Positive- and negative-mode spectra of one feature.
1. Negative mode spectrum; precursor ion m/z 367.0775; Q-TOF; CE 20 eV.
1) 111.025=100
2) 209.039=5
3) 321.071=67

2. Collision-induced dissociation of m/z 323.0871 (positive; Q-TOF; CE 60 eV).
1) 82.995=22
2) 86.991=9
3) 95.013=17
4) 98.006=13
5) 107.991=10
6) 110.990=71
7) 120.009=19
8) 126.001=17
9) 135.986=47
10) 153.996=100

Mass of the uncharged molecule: 322.0793 from 367.0775 as [M+HCOO]-, 322.0798 from 323.0871 as [M+H]+.
Give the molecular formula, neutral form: C15H15FN2O3S
Annotate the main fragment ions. from the [M+HCOO]- precursor, 321.071 C15H14FN2O3S-, 209.039 C9H9N2O2S-, 111.025 C6H4FO-
Tentative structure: CC(CNC(=O)c1cc(C(N)=O)cs1)Oc1ccc(F)cc1
